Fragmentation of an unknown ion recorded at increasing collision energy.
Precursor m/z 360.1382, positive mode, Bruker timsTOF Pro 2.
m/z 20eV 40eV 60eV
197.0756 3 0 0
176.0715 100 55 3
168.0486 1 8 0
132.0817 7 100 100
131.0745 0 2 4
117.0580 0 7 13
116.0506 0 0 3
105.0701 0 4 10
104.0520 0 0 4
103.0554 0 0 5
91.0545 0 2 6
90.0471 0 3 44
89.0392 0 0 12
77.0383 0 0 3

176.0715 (C10H10NO2+) is most intense at low collision energy but is overtaken by 132.0817 (C9H10N+) at high collision energy.
Adduct:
[M+H]+
Give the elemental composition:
C18H21N3O3S
Structure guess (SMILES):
CC(C)Cc1nc(C(=O)NCc2ccc(N3CCOC3=O)cc2)cs1
Which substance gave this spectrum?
2-(2-methylpropyl)-N-{[4-(2-oxo-1,3-oxazolidin-3-yl)phenyl]methyl}-1,3-thiazole-4-carboxamide
